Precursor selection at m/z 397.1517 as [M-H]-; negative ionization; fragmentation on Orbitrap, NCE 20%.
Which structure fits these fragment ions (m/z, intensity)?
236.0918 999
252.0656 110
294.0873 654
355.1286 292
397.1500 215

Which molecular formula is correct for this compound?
C20H22N4O5
Annotate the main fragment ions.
294.0873 C16H12N3O3-, 236.0918 C12H14NO4-
Deduced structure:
O(C(=O)c1ccc(N=C(N)N)cc1)c1ccc(CC(=O)OCC(=O)N(C)C)cc1
What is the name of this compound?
Camostat Mesilate
